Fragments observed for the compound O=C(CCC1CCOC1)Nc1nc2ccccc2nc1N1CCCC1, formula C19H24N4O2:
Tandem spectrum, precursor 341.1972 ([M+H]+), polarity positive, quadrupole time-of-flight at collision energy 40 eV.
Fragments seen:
215.1303:100[C12H15N4+] 213.1150:4[C12H13N4+] 198.1037:16[C12H12N3+] 173.0834:2[C9H9N4+] 146.0725:70[C8H8N3+] 129.0459:3[C8H5N2+] 119.0612:2 83.0501:35[C5H7O+] 81.0707:5[C6H9+] 79.0547:2[C6H7+]
Ion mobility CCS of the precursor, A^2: 184.1
